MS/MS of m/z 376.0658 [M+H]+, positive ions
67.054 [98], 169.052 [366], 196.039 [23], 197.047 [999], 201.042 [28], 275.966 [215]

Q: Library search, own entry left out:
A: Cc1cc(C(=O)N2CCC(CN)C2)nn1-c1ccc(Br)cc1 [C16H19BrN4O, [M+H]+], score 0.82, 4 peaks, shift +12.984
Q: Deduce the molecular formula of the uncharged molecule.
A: C17H18BrN3O2
Q: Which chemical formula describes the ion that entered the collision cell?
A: C17H19BrN3O2+
Q: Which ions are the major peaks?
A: 275.966 C12H7BrNO2+; 197.047 C12H7NO2+; 169.052 C11H7NO+; 67.054 C5H7+
Q: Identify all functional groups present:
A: amide, primary amine, benzene ring, pyridine, aryl bromide
Q: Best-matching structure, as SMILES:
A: NC(CNC(=O)c1cccnc1Oc1ccc(Br)cc1)C1CC1
Q: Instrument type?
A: Orbitrap ID-X
Q: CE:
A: NCE 60%
